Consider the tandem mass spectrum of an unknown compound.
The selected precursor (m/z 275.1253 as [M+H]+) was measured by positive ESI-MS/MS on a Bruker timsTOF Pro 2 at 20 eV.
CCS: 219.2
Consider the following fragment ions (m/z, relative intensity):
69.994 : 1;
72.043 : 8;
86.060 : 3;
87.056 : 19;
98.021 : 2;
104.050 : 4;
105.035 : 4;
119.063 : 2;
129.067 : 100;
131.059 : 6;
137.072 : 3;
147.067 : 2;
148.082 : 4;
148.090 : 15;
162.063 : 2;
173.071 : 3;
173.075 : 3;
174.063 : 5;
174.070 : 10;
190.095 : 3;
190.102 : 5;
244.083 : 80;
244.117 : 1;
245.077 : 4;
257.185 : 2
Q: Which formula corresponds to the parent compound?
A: C12H14N6O2
Q: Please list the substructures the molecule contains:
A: amide; urea; benzene ring
Q: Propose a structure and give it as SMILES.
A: CNC(=O)NC(=O)CCn1nnc(-c2ccccc2)n1
